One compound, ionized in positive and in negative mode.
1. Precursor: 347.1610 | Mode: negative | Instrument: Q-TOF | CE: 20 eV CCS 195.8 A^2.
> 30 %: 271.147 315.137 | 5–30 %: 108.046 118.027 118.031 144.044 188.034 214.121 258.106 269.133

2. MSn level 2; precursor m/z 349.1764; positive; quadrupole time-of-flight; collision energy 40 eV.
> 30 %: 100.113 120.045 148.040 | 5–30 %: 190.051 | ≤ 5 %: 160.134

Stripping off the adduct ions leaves 348.1683 from 347.1610 as [M-H]-, 348.1691 from 349.1764 as [M+H]+.
1. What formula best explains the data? C18H24N2O5
2. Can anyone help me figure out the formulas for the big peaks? from the [M+H]+ precursor, 190.051 C10H8NO3+, 160.134 C8H18NO2+, 148.040 C8H6NO2+, 120.045 C7H6NO+, 100.113 C6H14N+
3. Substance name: methyl (2S)-4-methyl-2-[N-methyl-2-(3-oxo-3,4-dihydro-2H-1,4-benzoxazin-2-yl)acetamido]pentanoate
4. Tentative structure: COC(=O)C(CC(C)C)N(C)C(=O)CC1Oc2ccccc2NC1=O
